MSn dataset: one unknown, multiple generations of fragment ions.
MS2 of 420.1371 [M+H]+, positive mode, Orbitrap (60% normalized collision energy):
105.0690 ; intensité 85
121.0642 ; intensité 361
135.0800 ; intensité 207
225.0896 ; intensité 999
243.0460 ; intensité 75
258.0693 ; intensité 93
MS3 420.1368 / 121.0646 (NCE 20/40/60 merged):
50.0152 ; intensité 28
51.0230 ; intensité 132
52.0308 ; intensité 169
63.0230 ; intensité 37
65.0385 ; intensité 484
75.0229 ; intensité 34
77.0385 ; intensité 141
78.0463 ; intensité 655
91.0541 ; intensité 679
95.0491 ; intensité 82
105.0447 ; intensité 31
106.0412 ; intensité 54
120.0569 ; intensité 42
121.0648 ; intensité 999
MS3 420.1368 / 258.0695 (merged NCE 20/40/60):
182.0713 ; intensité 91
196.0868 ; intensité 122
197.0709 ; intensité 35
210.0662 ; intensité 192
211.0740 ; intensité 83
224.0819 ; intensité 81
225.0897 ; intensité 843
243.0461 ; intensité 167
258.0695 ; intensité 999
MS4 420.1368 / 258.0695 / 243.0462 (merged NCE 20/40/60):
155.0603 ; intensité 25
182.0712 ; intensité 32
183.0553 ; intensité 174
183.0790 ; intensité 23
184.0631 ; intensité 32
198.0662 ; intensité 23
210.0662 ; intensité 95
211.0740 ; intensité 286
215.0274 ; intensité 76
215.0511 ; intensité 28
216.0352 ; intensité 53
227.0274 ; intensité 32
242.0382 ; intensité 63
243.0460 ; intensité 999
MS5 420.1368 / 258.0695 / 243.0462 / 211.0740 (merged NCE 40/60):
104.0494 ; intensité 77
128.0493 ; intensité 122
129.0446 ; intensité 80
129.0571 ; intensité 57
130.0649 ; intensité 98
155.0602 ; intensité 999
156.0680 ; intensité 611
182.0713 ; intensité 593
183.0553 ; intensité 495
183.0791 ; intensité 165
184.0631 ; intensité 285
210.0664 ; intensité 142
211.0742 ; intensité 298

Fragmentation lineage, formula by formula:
C23H22N3O3S+, minus C15H13N3O2S gives C8H9O+
C23H22N3O3S+, minus C10H10O2 gives C13H12N3OS+, minus CH3 gives C12H9N3OS+, minus S gives C12H9N3O+
Q: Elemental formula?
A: C23H21N3O3S
Q: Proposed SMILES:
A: COc1cccc(CCC(=O)Nc2ccc3c(c2)Sc2ncccc2C(=O)N3C)c1
